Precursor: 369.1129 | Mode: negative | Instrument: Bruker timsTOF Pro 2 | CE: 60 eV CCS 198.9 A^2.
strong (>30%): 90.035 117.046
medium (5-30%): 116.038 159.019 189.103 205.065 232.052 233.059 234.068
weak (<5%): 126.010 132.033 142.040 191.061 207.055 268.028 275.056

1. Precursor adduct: [M-H]-
2. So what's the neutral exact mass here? 370.1197
3. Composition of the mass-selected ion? C19H18ClN4O2-
4. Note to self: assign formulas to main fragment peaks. 275.056 C15H7N4O2-; 234.068 C14H8N3O-; 232.052 C14H6N3O-; 189.103 C11H13N2O-; 159.019 C8H3N2O2-; 117.046 C7H5N2-; 116.038 C7H4N2-; 90.035 C6H4N-
5. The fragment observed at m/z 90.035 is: C6H4N-
6. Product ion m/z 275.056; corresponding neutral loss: C4H11Cl
7. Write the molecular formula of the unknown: C19H19ClN4O2
8. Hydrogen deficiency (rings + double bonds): 12
9. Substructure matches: amide, benzene ring, pyridine, aryl chloride
10. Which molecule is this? N-{3-chloro-4-[(2-methylpropyl)carbamoyl]phenyl}-1H-pyrrolo[3,2-b]pyridine-6-carboxamide
11. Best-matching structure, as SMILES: CC(C)CNC(=O)c1ccc(NC(=O)c2cnc3cc[nH]c3c2)cc1Cl
